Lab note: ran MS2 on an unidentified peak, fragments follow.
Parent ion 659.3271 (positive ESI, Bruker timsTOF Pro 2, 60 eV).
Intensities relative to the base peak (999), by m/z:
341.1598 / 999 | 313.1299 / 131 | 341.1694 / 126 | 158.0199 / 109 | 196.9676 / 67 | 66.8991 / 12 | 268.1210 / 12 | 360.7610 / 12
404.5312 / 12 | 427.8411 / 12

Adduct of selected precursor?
[2M+Na]+
Composition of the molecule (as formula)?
C16H22N4O3
Structural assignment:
CCOc1nccc(C)c1C(=O)N1CCC2C(C1)NC(=O)N2C
Chemical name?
(3aR,7aS)-5-(2-ethoxy-4-methylpyridine-3-carbonyl)-1-methyl-octahydro-1H-imidazo[4,5-c]pyridin-2-one
